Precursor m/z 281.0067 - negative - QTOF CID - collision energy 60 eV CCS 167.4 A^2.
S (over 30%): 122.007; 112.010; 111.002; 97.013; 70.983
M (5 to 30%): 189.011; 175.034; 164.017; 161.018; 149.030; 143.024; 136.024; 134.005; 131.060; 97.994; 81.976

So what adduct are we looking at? [M-H]-
Formulas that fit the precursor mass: C13H5F3O4 (-0.1 ppm), C11H10N2O3S2 (+2.5 ppm), C10H13Cl2FN2S (-7.4 ppm); 61 CHNOPSFCl formulas within 10 ppm
Which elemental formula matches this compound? C11H10N2O3S2
Label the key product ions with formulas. 122.007 C6H4NS-; 112.010 C4H4N2S-; 111.002 C4H3N2S-
What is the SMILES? Cc1cscc1C(=O)NCc1nc(C(=O)O)cs1
